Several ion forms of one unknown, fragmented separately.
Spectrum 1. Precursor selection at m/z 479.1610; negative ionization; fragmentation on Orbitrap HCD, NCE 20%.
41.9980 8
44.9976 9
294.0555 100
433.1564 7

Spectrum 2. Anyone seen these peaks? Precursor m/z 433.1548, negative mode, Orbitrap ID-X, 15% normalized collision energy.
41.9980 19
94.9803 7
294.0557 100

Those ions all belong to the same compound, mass 434.1628 from 479.1610 as [M+HCOO]-; 434.1621 from 433.1548 as [M-H]-.
formula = C20H26N4O5S
fragments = from the [M+HCOO]- precursor, 433.1564 C20H25N4O5S-; 294.0555 C12H12N3O4S-; 41.9980 CNO-
smiles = CC1CCC(NC(=O)c2nnc(-c3ccc(S(=O)(=O)N4CCOCC4)cc3)o2)CC1
name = N-(4-METHYLCYCLOHEXYL)-5-[4-(MORPHOLINE-4-SULFONYL)PHENYL]-1,3,4-OXADIAZOLE-2-CARBOXAMIDE
